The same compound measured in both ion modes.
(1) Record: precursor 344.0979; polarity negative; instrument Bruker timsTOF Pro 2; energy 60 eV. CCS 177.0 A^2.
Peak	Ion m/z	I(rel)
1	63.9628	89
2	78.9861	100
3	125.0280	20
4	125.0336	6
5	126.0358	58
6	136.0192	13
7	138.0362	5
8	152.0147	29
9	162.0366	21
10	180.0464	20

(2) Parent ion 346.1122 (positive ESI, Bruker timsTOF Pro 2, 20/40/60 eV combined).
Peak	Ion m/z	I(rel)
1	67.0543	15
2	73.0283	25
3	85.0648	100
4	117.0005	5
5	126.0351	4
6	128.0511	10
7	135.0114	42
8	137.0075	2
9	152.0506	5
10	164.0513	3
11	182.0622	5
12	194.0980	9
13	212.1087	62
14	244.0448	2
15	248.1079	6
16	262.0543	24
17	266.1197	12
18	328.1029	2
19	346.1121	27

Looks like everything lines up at 345.1052 from 344.0979 as [M-H]-, 345.1049 from 346.1122 as [M+H]+ neutral.
Formula	C15H20FNO5S
Fragments	from the [M+H]+ precursor, 262.0543 C10H13FNO4S+, 212.1087 C11H15FNO2+, 135.0114 C4H7O3S+, 85.0648 C5H9O+, 73.0283 C3H5O2+
Smiles	C1COC(COc2ccc(F)cc2NC(=O)CCS(C)(=O)=O)C1
